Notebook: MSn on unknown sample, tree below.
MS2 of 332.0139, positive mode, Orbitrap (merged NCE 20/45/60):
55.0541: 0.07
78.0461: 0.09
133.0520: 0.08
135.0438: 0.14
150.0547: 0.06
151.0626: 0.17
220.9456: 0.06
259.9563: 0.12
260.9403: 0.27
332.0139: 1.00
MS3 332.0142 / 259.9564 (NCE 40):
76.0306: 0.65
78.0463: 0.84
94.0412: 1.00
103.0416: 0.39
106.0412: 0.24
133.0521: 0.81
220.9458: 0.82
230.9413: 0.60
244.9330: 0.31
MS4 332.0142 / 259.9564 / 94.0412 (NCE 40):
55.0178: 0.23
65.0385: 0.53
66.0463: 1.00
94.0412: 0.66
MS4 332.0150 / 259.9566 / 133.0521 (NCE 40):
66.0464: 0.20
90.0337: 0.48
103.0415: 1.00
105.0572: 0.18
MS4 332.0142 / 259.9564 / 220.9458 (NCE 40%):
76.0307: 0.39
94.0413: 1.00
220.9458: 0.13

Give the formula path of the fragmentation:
C12H15INO2+, minus C4H8O gives C8H7INO+, minus I gives C8H7NO+
C12H15INO2+, minus C4H8O gives C8H7INO+, minus C2HN gives C6H6IO+
1. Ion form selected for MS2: [M+H]+
2. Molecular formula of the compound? C12H14INO2
3. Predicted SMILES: COc1cccc(C2=NC(C)(C)CO2)c1I
